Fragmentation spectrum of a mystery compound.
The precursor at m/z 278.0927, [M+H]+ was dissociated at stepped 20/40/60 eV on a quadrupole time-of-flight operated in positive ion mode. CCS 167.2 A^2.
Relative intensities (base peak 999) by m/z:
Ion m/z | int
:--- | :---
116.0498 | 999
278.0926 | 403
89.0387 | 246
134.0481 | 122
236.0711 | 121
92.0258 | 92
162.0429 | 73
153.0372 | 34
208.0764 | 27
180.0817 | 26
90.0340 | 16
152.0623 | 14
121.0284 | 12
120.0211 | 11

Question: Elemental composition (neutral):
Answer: C16H11N3O2
Question: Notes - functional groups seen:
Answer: nitrile; benzene ring
Question: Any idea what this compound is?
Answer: 2-{[4-(1,3,4-oxadiazol-2-yl)phenoxy]methyl}benzonitrile
Question: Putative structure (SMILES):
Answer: N#Cc1ccccc1COc1ccc(-c2nnco2)cc1
